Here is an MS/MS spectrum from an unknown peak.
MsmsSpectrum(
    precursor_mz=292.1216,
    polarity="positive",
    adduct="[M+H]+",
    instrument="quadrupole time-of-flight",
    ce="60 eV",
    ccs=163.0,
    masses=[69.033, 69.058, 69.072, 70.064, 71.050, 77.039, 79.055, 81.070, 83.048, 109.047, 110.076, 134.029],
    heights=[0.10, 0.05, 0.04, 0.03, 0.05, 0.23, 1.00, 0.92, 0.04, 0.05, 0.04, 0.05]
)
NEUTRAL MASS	291.1140
FORMULA	C12H21NO5S
SMILES	COC1CS(=O)(=O)CC1NC(=O)C1CCOC(C)C1
